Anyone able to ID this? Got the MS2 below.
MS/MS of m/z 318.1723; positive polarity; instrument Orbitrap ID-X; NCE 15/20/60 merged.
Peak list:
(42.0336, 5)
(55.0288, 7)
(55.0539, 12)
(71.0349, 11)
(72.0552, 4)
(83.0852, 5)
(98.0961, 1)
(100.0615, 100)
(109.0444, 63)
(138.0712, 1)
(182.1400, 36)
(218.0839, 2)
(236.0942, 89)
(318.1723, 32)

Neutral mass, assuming [M+H]+: 318.1723 - 1.0073 = 317.1650 Da.
Of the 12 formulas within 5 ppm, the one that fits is C16H20FN5O (-0.5 ppm, RDBE 9).
Fragment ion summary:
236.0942 C10H11FN5O+, loss of C6H10
182.1400 C8H16N5+, loss of C8H5FO
109.0444 C7H6F+, loss of C9H15N5O; fluorobenzyl
100.0615 C2H6N5+, loss of C14H15FO
71.0349 CH3N4+, loss of C15H18FNO
55.0539 C4H7+, loss of C12H14FN5O
42.0336 C2H4N+, loss of C14H17FN4O
Pieces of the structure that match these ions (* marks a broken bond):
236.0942 *n1nnnc1CNC(=O)Cc1ccc(F)cc1
182.1400 *NCc1nnnn1C1CCCCC1
109.0444 *Cc1ccc(F)cc1
100.0615 *NCc1nnnn1*
Best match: O=C(Cc1ccc(F)cc1)NCc1nnnn1C1CCCCC1 [C16H20FN5O]
